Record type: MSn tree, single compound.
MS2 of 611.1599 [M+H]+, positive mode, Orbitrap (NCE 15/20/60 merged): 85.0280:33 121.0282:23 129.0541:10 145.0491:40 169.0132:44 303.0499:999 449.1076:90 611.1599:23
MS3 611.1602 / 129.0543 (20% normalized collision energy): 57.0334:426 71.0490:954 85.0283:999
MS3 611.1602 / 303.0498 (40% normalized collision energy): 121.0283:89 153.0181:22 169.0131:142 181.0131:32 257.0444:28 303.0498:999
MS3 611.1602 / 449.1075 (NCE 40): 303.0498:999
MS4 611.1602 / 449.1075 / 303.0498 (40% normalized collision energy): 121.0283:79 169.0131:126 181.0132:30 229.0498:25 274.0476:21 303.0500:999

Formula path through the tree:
C27H31O16+, minus C21H22O13 gives C6H9O3+
C27H31O16+, minus C12H20O9 gives C15H11O7+
C27H31O16+, minus C6H10O5 gives C21H21O11+, minus C6H10O4 gives C15H11O7+
What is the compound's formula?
C27H30O16
Tentative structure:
C1(OC2C(O)C(C)OC(Oc3cc(O)c4c(=O)c(O)c(-c5ccc(O)cc5)oc4c3O)C2O)OC(CO)C(O)C(O)C1O
Molecule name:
Rhodiosin
Primary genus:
Rhodiola
